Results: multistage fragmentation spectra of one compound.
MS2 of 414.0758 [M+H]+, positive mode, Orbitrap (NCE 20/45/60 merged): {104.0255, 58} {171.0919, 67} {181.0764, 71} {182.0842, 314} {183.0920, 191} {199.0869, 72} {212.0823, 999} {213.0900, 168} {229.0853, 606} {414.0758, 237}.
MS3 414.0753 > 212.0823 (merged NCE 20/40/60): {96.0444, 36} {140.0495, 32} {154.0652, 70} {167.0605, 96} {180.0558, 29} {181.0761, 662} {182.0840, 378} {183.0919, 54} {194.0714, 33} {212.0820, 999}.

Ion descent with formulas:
C19H16N3O6S+ -(C7H6O5S)-> C12H10N3O+
Question: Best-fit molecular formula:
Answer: C19H15N3O6S
Question: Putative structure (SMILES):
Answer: Cc1cc([N+](=O)[O-])c(NS(=O)(=O)c2cccc(C(=O)O)c2)cc1-c1cccnc1
Question: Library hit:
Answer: Alofanib
